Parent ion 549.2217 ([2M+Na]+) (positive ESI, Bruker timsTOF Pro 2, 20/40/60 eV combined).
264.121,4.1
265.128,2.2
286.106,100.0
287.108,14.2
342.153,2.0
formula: C14H17NO4
